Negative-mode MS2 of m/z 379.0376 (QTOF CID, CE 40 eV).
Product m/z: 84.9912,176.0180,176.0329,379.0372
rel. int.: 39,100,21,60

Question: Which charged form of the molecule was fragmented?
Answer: [M-H]-
Question: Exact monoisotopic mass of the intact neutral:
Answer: 380.0442
Question: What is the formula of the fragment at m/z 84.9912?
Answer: CF3O-
Question: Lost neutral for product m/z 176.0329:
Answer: C10H5NO2S
Question: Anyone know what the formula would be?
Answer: C17H11F3N2O3S
Question: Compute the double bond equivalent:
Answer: 12
Question: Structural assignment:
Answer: O=C(Nc1cccc(OC(F)(F)F)c1)c1ccc(-c2cccs2)[nH]c1=O
